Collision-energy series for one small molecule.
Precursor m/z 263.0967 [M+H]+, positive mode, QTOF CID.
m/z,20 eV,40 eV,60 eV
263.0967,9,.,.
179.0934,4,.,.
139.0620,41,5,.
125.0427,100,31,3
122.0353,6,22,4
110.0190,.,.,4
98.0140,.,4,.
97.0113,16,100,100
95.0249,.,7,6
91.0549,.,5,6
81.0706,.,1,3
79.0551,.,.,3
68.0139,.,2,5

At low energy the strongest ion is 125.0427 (C7H9S+), but at high energy 97.0113 (C5H5S+) outgrows it.
Major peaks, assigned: 139.0620 C5H7N4O+; 125.0427 C7H9S+; 122.0353 C5H4N3O+; 97.0113 C5H5S+. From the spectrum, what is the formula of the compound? C12H14N4OS. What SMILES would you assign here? CCC(NC(=O)c1cncnc1N)c1cccs1.
